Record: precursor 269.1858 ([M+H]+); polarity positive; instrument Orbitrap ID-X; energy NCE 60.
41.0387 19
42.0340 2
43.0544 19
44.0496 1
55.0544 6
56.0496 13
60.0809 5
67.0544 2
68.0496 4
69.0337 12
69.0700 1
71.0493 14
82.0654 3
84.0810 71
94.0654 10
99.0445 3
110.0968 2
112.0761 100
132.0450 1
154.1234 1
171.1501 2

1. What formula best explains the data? C14H24N2O3
2. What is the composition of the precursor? C14H25N2O3+
3. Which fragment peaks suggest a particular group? 84.0810 = tetrahydropyridinium (piperidine type)
4. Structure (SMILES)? CCCNC(=O)C1CCN(C(=O)C2CCOC2)CC1
